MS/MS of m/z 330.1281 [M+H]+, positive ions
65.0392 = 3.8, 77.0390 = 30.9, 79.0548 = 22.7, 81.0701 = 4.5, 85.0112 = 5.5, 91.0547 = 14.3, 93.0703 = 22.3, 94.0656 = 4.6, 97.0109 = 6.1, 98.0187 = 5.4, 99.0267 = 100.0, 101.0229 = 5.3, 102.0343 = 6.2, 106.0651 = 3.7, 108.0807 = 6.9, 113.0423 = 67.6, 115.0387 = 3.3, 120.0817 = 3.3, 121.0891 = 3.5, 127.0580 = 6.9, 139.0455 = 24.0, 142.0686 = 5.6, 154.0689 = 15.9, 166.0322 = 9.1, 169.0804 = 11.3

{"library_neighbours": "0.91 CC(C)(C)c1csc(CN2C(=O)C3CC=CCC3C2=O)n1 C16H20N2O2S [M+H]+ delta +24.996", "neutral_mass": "329.1198", "formula": "C17H19N3O2S", "fragments": "154.0689 C8H12NS+, 139.0455 C7H9NS+, 93.0703 C7H9+, 79.0548 C6H7+, 77.0390 C6H5+", "diagnostic_ions": "77.0390 = phenyl", "groups": "amide; nitrile; benzene ring; thiazole", "smiles": "CC(C)(C)c1csc(CNC(=O)COc2ccccc2C#N)n1", "instrument": "Bruker timsTOF Pro 2", "collision_energy": "60 eV", "ccs": "175.6"}
